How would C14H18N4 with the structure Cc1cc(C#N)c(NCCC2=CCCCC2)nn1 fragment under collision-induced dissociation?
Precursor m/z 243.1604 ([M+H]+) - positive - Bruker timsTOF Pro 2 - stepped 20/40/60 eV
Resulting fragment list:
<msms>
<ion mz="65.039" intensity="4" assignment="C5H5+"/>
<ion mz="67.055" intensity="22" assignment="C5H7+"/>
<ion mz="79.055" intensity="4" assignment="C6H7+"/>
<ion mz="81.070" intensity="6" assignment="C6H9+"/>
<ion mz="91.030" intensity="7" assignment="C5H3N2+"/>
<ion mz="92.037" intensity="4" assignment="C5H4N2+"/>
<ion mz="109.102" intensity="28" assignment="C8H13+"/>
<ion mz="119.048" intensity="5" assignment="C6H5N3+"/>
<ion mz="120.056" intensity="12" assignment="C6H6N3+"/>
<ion mz="135.067" intensity="81" assignment="C6H7N4+"/>
<ion mz="147.067" intensity="79" assignment="C7H7N4+"/>
<ion mz="243.161" intensity="100" assignment="C14H19N4+"/>
</msms>
Ion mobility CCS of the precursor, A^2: 157.4
